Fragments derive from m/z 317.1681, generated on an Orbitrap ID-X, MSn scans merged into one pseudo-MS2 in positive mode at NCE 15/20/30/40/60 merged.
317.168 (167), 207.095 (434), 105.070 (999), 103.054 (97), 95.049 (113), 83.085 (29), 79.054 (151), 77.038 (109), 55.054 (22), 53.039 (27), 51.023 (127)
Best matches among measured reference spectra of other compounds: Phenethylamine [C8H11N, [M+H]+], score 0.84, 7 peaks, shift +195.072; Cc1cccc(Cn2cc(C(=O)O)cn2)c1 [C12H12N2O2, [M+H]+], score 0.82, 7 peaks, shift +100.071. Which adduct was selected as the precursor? [M+H]+. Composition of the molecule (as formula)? C18H24N2OS. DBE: 8. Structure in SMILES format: Cc1ccccc1CSC1=NCCN1C(=O)C1CCCCC1.
